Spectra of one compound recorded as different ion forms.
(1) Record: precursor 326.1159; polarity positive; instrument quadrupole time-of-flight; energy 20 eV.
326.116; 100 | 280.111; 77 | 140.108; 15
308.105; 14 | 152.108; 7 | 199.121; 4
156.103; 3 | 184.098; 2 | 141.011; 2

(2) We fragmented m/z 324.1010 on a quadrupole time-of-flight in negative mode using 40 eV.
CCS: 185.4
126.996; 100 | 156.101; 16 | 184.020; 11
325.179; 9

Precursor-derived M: 325.1086 from 326.1159 as [M+H]+; 325.1083 from 324.1010 as [M-H]-.
Formula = C16H20ClNO4
Fragments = from the [M-H]- precursor, 126.996 C6H4ClO-
Smiles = O=C(O)CC1CCCN(C(=O)COc2ccccc2Cl)CC1
